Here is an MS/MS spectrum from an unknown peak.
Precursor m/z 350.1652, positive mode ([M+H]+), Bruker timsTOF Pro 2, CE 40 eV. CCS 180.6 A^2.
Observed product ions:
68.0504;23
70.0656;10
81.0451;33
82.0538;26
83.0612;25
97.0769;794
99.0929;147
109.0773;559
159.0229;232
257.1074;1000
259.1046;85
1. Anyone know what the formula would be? C16H23N5O2S
2. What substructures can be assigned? tertiary amine; sulfonamide; pyridine; piperazine; pyrazole
3. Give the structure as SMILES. CCn1cc(S(=O)(=O)N2CCN(CCc3ccncc3)CC2)cn1
